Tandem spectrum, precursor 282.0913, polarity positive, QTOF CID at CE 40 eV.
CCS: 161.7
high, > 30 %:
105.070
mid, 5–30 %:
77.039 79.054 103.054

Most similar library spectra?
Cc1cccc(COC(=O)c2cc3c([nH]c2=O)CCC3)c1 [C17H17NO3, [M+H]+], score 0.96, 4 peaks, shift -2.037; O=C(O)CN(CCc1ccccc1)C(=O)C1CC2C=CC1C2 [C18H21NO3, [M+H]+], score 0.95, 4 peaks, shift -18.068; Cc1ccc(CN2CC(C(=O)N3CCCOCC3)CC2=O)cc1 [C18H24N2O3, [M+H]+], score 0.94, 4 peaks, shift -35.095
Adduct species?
[M+H]+
Neutral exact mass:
281.0834
Candidate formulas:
C12H15N3O3S (+2.2 ppm), C15H11F4N (+4.5 ppm), C14H16ClNO3 (+7.7 ppm), C6H15ClF3N5O2 (-9.3 ppm); 32 CHNOPSFCl formulas within 10 ppm
Molecular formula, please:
C12H15N3O3S
Determine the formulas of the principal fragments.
105.070 C8H9+, 103.054 C8H7+, 77.039 C6H5+
Assigned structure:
CCc1nnc(NS(=O)(=O)c2ccc(C)cc2C)o1
Name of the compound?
N-(5-ethyl-1,3,4-oxadiazol-2-yl)-2,4-dimethylbenzene-1-sulfonamide
